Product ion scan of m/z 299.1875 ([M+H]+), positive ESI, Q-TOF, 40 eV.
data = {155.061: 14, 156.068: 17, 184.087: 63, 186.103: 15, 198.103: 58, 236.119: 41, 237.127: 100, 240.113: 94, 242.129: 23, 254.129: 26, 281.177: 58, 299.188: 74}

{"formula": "C17H22N4O", "rdbe": "9", "smiles": "CN(C)CC1(O)CCN(c2ccnc(-c3ccccc3)n2)C1", "name": "3-[(dimethylamino)methyl]-1-(2-phenylpyrimidin-4-yl)pyrrolidin-3-ol"}
